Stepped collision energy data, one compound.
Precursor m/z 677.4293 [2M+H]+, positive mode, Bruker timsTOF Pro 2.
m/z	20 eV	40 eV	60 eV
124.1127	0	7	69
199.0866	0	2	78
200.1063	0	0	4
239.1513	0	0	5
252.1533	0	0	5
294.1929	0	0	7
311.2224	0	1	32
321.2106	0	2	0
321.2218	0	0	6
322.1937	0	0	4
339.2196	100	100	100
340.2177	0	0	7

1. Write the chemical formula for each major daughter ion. 339.2196 C20H27N4O+, 311.2224 C19H27N4+, 199.0866 C12H11N2O+, 124.1127 C8H14N+
2. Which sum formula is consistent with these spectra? C20H26N4O
3. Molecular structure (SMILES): Cc1ccc(-n2nc(C(=O)NC3CC3C3CCNCC3)cc2C)cc1
